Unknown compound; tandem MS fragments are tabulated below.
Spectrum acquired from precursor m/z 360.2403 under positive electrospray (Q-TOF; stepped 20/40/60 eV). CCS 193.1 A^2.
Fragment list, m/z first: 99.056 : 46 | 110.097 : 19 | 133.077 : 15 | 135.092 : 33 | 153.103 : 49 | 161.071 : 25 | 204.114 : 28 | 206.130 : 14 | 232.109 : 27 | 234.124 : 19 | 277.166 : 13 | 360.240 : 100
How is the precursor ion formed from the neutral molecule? [M+H]+
Formula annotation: C19H29N5O2
What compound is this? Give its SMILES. CCN1C(=O)CC(C(=O)NCCN2CC=CCC2)C1c1cnn(C)c1C
